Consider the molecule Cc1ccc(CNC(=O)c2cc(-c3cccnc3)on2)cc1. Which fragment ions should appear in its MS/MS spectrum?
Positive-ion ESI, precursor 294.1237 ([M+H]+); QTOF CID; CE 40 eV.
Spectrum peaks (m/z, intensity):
78.034 ... 30 C5H4N+
79.043 ... 185 C5H5N+
92.050 ... 54
102.034 ... 28 C7H4N+
104.050 ... 35 C7H6N+
105.045 ... 69
105.071 ... 93 C8H9+
106.029 ... 57
119.061 ... 76 C7H7N2+
129.046 ... 161 C8H5N2+
130.029 ... 28 C8H4NO+
147.056 ... 999 C8H7N2O+
